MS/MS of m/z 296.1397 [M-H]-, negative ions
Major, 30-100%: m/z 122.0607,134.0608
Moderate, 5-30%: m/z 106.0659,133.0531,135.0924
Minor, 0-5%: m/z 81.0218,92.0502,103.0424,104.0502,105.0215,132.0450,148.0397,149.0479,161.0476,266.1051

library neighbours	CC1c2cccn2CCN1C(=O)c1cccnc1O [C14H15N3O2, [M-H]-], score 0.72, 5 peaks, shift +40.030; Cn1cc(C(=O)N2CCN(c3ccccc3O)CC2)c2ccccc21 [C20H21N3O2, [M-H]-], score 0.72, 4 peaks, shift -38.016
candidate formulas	C14H23ClF3N (-0.5 ppm), C12H19F4N3O (+1.9 ppm), C17H19N3O2 (-2.5 ppm), C8H21FN7O2P (-2.9 ppm); 11 CHNOPSFCl formulas within 5 ppm
formula	C17H19N3O2
fragments	135.0924 C8H11N2-; 134.0608 C8H8NO-; 122.0607 C7H8NO-
class	Benzene and substituted derivatives / Anilides
smiles	CNCc1ccc(NC(=O)c2c[nH]c3c2C(=O)CCC3)cc1
instrument	Orbitrap ID-X
collision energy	NCE 60
